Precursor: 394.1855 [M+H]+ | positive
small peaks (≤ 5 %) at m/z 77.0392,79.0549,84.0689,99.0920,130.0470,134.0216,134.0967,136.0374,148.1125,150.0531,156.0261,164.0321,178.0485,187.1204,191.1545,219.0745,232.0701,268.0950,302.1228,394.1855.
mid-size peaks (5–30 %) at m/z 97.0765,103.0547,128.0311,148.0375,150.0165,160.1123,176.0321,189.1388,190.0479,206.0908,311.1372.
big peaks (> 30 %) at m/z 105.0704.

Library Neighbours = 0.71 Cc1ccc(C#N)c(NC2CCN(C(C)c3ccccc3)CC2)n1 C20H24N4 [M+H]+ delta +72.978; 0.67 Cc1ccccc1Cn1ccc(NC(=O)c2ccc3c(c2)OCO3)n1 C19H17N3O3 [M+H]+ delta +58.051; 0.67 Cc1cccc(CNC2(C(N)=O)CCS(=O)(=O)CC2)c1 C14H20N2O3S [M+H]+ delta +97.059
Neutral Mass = 393.1776
Candidate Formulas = C19H22F3N5O (+1.5 ppm), C18H26F3NO5 (+4.9 ppm), C17H32Cl2F3NO (-7.8 ppm), C19H27F4NOS (+8.3 ppm), C19H28N3O4P (-9.0 ppm); 80 CHNOPSFCl formulas within 10 ppm
Formula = C19H22F3N5O
Smiles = O=C(c1nnn(C2CC2)c1C(F)(F)F)N1CCN(CCc2ccccc2)CC1
Name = 1-[1-cyclopropyl-5-(trifluoromethyl)-1H-1,2,3-triazole-4-carbonyl]-4-(2-phenylethyl)piperazine
Instrument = Bruker timsTOF Pro 2
Collision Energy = 40 eV
Ccs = 193.3
